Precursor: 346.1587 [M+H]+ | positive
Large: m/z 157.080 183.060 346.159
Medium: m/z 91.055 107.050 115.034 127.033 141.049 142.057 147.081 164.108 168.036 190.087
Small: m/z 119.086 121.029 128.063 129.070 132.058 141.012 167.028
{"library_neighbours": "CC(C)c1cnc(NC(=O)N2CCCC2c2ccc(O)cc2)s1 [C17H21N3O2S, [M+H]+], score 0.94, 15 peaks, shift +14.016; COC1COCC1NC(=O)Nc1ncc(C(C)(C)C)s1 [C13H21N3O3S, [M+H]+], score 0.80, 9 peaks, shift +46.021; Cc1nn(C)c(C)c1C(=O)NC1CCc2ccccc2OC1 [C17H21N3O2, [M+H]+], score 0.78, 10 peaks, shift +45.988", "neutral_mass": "345.1511", "formula": "C18H23N3O2S", "smiles": "c1(C)sc(NC(=O)N2CCCC2c2ccc(O)cc2)nc1C(C)C", "instrument": "Bruker timsTOF Pro 2", "collision_energy": "stepped 20/40/60 eV", "ccs": "184.0"}
